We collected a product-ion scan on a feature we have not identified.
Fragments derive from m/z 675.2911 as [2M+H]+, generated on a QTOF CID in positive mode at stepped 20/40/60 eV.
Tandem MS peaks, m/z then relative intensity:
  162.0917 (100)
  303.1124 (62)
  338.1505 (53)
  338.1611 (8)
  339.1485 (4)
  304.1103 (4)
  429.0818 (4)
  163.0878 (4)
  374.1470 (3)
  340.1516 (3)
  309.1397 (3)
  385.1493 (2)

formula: C19H19N3O3
smiles: O=C1CN(C(=O)C(C)Nc2ccc3c(c2)COC3)c2ccccc2N1
